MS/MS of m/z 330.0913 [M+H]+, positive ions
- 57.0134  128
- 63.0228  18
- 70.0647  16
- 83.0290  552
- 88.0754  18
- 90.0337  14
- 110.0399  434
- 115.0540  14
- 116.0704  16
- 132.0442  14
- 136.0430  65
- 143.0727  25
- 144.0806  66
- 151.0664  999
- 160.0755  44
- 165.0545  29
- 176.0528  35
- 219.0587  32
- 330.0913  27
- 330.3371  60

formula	C13H16FN3O4S
smiles	CN1c2ccc(F)cc2N(CC(=O)N2CCOCC2)S1(=O)=O
instrument	Orbitrap ID-X, MSn scans merged into one pseudo-MS2
collision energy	NCE 20/30/40/60 merged
